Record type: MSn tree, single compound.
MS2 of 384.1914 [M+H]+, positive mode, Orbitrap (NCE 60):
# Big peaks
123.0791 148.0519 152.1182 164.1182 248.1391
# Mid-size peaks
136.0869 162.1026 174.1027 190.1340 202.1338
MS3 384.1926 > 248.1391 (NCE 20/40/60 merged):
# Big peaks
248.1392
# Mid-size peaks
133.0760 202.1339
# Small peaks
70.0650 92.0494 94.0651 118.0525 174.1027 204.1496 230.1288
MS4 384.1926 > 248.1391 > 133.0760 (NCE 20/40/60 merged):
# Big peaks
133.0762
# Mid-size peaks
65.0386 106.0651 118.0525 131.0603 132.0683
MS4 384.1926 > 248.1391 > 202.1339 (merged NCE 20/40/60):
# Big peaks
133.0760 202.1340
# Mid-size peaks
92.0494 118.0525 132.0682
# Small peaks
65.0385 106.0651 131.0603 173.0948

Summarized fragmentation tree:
C21H26N3O4+ -(C8H8O2)-> C13H18N3O2+ -(C5H9NO2)-> C8H9N2+
C21H26N3O4+ -(C8H8O2)-> C13H18N3O2+ -(CH2O2)-> C12H16N3+
Formula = C21H25N3O4
Smiles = CCCc1nc(C)cc(N2CC3c4cccc(OC)c4OCC3(C(=O)O)C2)n1
